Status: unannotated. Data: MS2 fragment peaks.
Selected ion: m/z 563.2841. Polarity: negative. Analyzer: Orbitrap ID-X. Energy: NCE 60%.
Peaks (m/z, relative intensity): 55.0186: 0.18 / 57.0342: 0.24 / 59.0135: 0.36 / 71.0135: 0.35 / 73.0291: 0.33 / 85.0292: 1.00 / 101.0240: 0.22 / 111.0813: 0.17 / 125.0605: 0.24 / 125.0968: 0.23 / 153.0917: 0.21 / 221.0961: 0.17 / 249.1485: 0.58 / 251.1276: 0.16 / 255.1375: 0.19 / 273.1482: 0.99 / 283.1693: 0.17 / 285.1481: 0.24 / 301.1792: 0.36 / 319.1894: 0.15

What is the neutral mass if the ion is [M+HCOO]-? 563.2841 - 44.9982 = 518.2859 Da.
Filtering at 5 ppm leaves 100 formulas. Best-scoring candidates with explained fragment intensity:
C33H42O3S +0.8 ppm, 100%
C25H38N6O6 +1.2 ppm, 100%
C31H44F2S2 +1.2 ppm, 100%
C26H34N10O2 -1.4 ppm, 100%
C29H42O8 -4.0 ppm, 100%
Parsimony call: C29H42O8 (-4.0 ppm, RDBE 9) beats C33H42O3S, which covers the fragments equally but needs more heteroatom kinds.
Fragment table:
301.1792 C19H25O3-, loss of C11H18O7
273.1482 C17H21O3-, loss of C13H22O7
249.1485 C15H21O3-, loss of C15H22O7
85.0292 C4H5O2-, loss of C26H38O8
59.0135 C2H3O2-, loss of C28H40O8; acetate or sugar cross-ring ion
Fragment-to-structure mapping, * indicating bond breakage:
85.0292 *CC(=O)C(*)(C)O
59.0135 *C(O)C(*)O
NPClassifier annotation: Terpenoids > Steroids > Ecdysteroids
ID: CC1OC(=O)C(C)C1CC(=O)C(C)(O)C1CCC2(O)C3=CC(=O)C4CC(O)C(O)CC4(C)C3CCC12C  FORMULA: C29H42O8
